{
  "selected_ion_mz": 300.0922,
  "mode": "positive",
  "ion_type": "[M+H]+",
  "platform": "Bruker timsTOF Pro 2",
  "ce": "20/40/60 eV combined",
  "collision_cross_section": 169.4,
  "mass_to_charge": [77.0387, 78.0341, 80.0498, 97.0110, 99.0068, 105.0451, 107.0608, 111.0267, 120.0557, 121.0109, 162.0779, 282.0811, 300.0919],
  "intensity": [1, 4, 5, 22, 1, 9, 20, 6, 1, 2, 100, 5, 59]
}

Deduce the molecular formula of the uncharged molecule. C14H13N5OS. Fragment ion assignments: 282.0811 C14H12N5S+; 162.0779 C7H8N5+; 111.0267 C6H7S+; 97.0110 C5H5S+; 80.0498 C5H6N+; 78.0341 C5H4N+. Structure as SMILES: C(Cc1ccsc1)C(=O)Nc1nnc(-c2ccccn2)[nH]1.
